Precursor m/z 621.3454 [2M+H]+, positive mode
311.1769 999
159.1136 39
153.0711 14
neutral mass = 310.1693
formula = C16H23FN2O3
fragments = 311.1769 C16H24FN2O3+; 159.1136 C7H15N2O2+
rdbe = 6
smiles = COc1cccc(F)c1C(C)NC(=O)N1CCC(OC)CC1
instrument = Bruker timsTOF Pro 2
collision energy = 20 eV
ccs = 247.5
